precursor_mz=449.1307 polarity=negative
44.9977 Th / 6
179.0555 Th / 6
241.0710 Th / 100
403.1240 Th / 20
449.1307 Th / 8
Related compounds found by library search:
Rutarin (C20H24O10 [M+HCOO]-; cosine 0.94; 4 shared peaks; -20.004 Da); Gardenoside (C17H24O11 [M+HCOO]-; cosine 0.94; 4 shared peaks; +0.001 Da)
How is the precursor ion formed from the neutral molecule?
[M+HCOO]-
Which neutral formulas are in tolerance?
C19H27ClFO4P (+1.3 ppm), C17H24O11 (+1.6 ppm), C20H14F2N8 (+3.8 ppm), C11H17F5N8O3 (-4.7 ppm); 84 CHNOPSFCl formulas within 5 ppm
What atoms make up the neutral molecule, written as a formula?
C17H24O11
Fragmentation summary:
403.1240 C17H23O11-; 241.0710 C11H13O6-; 179.0555 C6H11O6-
Biosynthetic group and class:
Terpenoids; Monoterpenoids
Substructure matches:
ester, alcohol, methoxy, glycoside
Structure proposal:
COC(=O)C1=COC(OC2OC(CO)C(O)C(O)C2O)C2C(CO)=CC(O)C12
Instrument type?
Orbitrap ID-X
CE:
NCE 15%
